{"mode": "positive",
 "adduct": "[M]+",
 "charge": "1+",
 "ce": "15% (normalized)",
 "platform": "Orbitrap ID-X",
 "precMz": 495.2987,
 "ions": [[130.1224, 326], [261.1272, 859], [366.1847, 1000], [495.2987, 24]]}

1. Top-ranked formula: C33H39N2O2+
2. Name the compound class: Benzenoids > Benzene and substituted derivatives > Anilides
3. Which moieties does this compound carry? amide; quaternary ammonium; benzene ring
4. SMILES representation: Cc1ccc(-c2ccc3c(c2)C=C(C(=O)Nc2ccc(C[N+](C)(C)C4CCOCC4)cc2)CCC3)cc1
